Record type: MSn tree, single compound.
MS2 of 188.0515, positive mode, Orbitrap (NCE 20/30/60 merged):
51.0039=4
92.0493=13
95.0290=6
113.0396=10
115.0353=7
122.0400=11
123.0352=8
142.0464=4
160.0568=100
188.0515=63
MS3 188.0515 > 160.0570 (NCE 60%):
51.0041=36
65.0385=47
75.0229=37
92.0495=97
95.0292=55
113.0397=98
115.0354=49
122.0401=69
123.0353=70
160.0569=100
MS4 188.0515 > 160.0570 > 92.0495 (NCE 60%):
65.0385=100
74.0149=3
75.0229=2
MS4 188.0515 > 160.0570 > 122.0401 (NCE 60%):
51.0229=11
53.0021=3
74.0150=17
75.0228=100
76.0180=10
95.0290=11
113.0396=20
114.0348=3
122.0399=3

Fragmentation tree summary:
C8H8F2NO2+ -(CO)-> C7H8F2NO+ -(CH2F2O)-> C6H6N+
C8H8F2NO2+ -(CO)-> C7H8F2NO+ -(FH3O)-> C7H5FN+
{"adduct": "[M+H]+", "formula": "C8H7F2NO2", "name": "5-(Difluoromethyl)-4-methylpyridine-2-carboxylic acid", "smiles": "Cc1cc(C(=O)O)ncc1C(F)F"}
